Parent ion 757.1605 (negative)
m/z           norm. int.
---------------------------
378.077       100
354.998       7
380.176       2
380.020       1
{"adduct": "[2M-H]-", "formula": "C17H13N7O2S", "instrument": "Bruker timsTOF Pro 2", "collision_energy": "20 eV", "ccs": "266.1"}
